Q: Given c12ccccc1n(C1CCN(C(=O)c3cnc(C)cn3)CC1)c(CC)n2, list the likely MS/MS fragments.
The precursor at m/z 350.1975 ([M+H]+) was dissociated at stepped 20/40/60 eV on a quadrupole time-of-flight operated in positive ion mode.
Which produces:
[350.199, 100] [C20H24N5O+]; [93.045, 87] [C5H5N2+]; [204.114, 40] [C11H14N3O+]; [121.040, 36] [C6H5N2O+]; [147.092, 26] [C9H11N2+]; [150.067, 15] [C7H8N3O+]; [132.069, 8] [C8H8N2+]; [66.035, 4] [C4H4N+]; [111.056, 3]
